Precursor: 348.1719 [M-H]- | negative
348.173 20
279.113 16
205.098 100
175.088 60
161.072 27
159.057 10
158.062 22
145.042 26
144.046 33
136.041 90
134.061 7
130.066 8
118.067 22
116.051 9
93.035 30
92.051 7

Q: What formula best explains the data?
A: C21H23N3O2
Q: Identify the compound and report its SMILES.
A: O=C(NCCc1c[nH]c2ccccc12)c1ccccc1N1CCOCC1
Q: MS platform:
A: Bruker timsTOF Pro 2
Q: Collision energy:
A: 40 eV
Q: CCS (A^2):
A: 178.2
